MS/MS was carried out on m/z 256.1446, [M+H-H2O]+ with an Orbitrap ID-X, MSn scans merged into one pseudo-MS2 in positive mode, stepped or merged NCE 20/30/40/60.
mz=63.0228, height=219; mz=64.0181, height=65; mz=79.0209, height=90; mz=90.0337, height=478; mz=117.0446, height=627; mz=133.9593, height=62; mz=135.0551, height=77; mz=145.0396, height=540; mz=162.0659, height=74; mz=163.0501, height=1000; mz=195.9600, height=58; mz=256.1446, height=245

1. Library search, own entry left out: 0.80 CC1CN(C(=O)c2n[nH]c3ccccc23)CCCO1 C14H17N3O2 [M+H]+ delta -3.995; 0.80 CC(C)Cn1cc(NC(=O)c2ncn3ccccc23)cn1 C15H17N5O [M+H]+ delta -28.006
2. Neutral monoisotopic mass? 273.1477
3. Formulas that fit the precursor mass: C15H19N3O2 (+0.6 ppm), C8H19N9S (-1.9 ppm), C10H22F3N3S (-2.8 ppm), C10H20ClN7 (+3.7 ppm); 7 CHNOPSFCl formulas within 5 ppm
4. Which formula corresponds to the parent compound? C15H19N3O2
5. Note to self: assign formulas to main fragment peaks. 162.0659 C8H8N3O+; 145.0396 C8H5N2O+; 117.0446 C7H5N2+
6. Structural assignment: O=C(NCC(O)C1CCCC1)c1cc2cccnc2[nH]1
